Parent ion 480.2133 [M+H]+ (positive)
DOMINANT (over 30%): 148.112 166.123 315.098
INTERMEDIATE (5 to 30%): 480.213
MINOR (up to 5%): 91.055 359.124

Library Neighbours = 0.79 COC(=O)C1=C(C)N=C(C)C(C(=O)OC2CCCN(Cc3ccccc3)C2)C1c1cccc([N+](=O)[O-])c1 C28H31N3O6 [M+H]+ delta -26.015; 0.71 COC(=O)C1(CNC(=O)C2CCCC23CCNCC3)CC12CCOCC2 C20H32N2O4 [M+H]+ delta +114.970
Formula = C26H29N3O6
Fragments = 359.124 C18H19N2O6+, 315.098 C16H15N2O5+, 166.123 C10H16NO+, 148.112 C10H14N+, 91.055 C7H7+
Smiles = C(CN(C)Cc1ccccc1)OC(=O)C1=C(C)NC(C)=C(C(=O)OC)C1c1cccc([N+](=O)[O-])c1
Name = Nicardipine
Instrument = Orbitrap ID-X
Collision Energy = NCE 20
